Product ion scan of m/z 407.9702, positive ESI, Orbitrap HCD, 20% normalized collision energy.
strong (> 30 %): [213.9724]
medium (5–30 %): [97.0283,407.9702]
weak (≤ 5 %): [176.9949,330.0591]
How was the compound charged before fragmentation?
[M+H]+
Which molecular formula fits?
C10H11BrN5O6P
Major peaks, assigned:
213.9724 C5H5BrN5+, 176.9949 C5H6O5P+, 97.0283 C5H5O2+
Likely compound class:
Cyclic purine nucleotides
Structure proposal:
Nc1ncnc2c1nc(Br)n2C1OC2COP(=O)(O)OC2C1O
Compound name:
8-Br-cAMP
